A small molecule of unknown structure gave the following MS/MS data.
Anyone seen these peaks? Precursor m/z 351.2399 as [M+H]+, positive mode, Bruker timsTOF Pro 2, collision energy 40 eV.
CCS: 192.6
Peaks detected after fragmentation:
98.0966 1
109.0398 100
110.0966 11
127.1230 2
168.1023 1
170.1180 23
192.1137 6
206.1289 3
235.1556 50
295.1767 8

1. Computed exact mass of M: 350.2318
2. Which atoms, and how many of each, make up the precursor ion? C18H31N4O3+
3. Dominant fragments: 295.1767 C14H23N4O3+; 235.1556 C12H19N4O+; 192.1137 C10H14N3O+; 170.1180 C9H16NO2+; 110.0966 C7H12N+; 109.0398 C5H5N2O+
4. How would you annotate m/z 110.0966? C7H12N+
5. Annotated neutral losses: C4H8 (butene) to 295.1767
6. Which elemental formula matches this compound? C18H30N4O3
7. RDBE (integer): 6
8. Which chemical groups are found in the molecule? ester, amide, tertiary amine, piperidine, pyrazole
9. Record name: tert-butyl 3-(4-{[(1-methyl-1H-pyrazol-4-yl)formamido]methyl}piperidin-1-yl)propanoate
10. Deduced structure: Cn1cc(C(=O)NCC2CCN(CCC(=O)OC(C)(C)C)CC2)cn1
